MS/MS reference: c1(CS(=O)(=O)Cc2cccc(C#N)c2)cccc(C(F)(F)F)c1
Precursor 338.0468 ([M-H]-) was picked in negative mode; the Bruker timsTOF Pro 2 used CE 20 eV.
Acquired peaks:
274.0852:100 338.0472:31 179.0046:30 254.0788:20 221.9967:10 234.0726:5 272.0693:5
CCS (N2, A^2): 168.7
